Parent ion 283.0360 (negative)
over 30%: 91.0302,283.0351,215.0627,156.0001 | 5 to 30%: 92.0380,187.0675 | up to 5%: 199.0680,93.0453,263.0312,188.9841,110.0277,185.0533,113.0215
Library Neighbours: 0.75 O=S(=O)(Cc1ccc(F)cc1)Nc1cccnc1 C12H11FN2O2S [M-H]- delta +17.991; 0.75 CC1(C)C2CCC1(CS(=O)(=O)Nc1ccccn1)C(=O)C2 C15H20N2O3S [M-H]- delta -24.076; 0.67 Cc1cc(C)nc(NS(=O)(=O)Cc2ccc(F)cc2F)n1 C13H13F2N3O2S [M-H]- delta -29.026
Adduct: [M-H]-
Formula: C12H10F2N2O2S
Fragments: 156.0001 C5H4N2O2S-; 92.0380 C5H4N2-; 91.0302 C5H3N2-
Groups: sulfonamide; benzene ring; pyridine; aryl fluoride
Smiles: O=S(=O)(Cc1ccc(F)cc1F)Nc1ccccn1
Instrument: Bruker timsTOF Pro 2
Collision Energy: stepped 20/40/60 eV
Ccs: 156.6
